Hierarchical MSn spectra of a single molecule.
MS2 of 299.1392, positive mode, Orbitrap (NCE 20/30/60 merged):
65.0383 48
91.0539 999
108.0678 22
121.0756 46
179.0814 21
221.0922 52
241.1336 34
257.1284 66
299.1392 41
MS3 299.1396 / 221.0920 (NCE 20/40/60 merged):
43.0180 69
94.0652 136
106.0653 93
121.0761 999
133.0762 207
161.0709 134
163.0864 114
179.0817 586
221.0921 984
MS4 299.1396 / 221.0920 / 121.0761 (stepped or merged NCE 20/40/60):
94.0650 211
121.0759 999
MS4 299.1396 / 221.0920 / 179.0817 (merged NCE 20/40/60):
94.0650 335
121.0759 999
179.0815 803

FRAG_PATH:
C17H19N2O3+, minus C6H6 gives C11H13N2O3+, minus C4H4O3 gives C7H9N2+
C17H19N2O3+, minus C6H6 gives C11H13N2O3+, minus C2H2O gives C9H11N2O2+
Precursor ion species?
[M+H]+
What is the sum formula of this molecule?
C17H18N2O3
2D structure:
CC(=O)Nc1ccc(NC(=O)COCc2ccccc2)cc1
